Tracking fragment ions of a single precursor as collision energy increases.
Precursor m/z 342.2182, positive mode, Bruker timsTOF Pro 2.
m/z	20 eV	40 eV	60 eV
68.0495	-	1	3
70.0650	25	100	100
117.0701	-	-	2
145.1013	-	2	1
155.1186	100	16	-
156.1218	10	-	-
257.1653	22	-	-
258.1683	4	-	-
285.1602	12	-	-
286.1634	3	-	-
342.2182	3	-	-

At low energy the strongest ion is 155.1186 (C8H15N2O+), but at high energy 70.0650 (C4H8N+) outgrows it.
Q: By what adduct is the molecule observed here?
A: [M+H]+
Q: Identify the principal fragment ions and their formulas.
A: 285.1602 C17H21N2O2+; 257.1653 C16H21N2O+; 155.1186 C8H15N2O+; 70.0650 C4H8N+
Q: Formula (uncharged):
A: C20H27N3O2
Q: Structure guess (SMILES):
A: C1CCC(C(=O)NC2CC2)N1C(=O)NCCC1Cc2ccccc2C1
